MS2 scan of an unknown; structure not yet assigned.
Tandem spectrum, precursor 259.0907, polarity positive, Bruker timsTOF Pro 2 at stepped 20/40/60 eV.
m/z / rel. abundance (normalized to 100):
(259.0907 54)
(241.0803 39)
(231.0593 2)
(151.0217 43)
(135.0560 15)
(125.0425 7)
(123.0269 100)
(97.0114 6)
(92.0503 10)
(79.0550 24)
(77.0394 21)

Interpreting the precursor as [M+H]+ gives M = 259.0907 - 1.0073, i.e. 258.0834 Da.
Exam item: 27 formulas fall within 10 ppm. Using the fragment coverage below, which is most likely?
C11H15FN2O2S -1.6 ppm, 64%
C6H16ClFN6S +1.8 ppm, 63%
C14H14N2OS +2.9 ppm, 79%
C12H19O2PS -3.5 ppm, 58%
Looks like C14H14N2OS is the answer: fragments fit, +2.9 ppm, RDBE 9.
Peak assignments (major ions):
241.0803 C14H13N2S+, loss of water (H2O)
151.0217 C8H7OS+, loss of C6H8N2
135.0560 C7H7N2O+, loss of C7H8S
125.0425 C7H9S+, loss of C7H6N2O
123.0269 C7H7S+, loss of C7H8N2O
92.0503 C6H6N+, loss of C8H9NOS
77.0394 C6H5+, loss of C8H10N2OS
The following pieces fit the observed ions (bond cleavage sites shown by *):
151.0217 *C(=O)c1sccc1C1CC1
135.0560 *C(=O)Nc1cc(C)ccn1
125.0425 *c1sccc1C1CC1
123.0269 *c1sccc1C1CC1
We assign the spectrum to 3-cyclopropyl-N-(4-methylpyridin-2-yl)thiophene-2-carboxamide, formula C14H14N2OS, SMILES O=C(Nc1cc(C)ccn1)c1sccc1C1CC1.
